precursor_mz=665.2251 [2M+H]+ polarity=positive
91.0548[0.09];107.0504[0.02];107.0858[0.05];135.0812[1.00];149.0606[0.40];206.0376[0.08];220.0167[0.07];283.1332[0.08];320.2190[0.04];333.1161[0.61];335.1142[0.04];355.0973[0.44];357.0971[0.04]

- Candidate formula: C18H20O4S
- Assign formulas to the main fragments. 333.1161 C18H21O4S+, 149.0606 C9H9O2+, 135.0812 C9H11O+
- Molecular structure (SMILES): CCOc1ccccc1CS(=O)Cc1cccc2c1OCCO2
- Exam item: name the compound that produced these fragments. 5-{[(2-ethoxyphenyl)methanesulfinyl]methyl}-2,3-dihydro-1,4-benzodioxine
- Instrument: Bruker timsTOF Pro 2
- CE: 20/40/60 eV combined
- CCS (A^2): 247.3
